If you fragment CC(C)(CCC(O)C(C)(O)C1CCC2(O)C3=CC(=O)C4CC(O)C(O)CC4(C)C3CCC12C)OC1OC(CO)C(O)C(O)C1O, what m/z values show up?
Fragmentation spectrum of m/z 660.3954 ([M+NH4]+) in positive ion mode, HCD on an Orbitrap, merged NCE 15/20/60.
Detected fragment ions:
69.0696:20 C5H9+
81.0696:23 C6H9+
107.0853:8 C8H11+
143.1069:15 C8H15O2+
173.0963:10 C12H13O+
301.1802:10 C19H25O3+
303.1959:32 C19H27O3+
329.2113:7 C21H29O3+
409.2739:10 C27H37O3+
427.2847:100 C27H39O4+
445.2946:79 C27H41O5+
463.3048:29 C27H43O6+
